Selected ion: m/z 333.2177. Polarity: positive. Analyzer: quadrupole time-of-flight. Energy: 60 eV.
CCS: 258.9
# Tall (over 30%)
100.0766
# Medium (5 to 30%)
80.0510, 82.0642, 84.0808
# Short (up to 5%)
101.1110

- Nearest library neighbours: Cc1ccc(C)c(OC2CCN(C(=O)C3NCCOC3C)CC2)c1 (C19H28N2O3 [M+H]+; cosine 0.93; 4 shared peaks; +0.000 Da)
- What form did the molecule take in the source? [M+H]+
- Formula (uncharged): C19H28N2O3
- Proposed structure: Cc1ccc(OC2CCN(C(=O)C3NCCOC3C)CC2)cc1C
